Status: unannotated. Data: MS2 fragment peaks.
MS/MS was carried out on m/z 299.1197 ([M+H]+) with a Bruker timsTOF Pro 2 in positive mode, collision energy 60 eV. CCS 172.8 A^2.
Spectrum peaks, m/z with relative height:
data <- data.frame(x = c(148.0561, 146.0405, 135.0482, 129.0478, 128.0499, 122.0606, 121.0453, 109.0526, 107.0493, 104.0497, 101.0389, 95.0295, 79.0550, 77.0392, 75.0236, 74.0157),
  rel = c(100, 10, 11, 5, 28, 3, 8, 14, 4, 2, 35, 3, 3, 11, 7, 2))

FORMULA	C17H15FN2O2
GROUPS	amide, phenol, benzene ring, indole, aryl fluoride
SMILES	Cc1ccc(NC(=O)Cc2c[nH]c3cc(F)ccc23)cc1O
